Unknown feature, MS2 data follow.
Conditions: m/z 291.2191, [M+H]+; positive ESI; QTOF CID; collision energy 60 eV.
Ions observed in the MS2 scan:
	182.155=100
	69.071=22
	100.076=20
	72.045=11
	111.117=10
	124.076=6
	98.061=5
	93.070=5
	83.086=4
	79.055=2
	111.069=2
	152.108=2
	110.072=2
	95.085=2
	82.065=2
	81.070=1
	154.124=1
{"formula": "C16H26N4O", "groups": "amide", "smiles": "CCC1CCC(C(=O)NCCn2cnnc2C2CC2)CC1"}
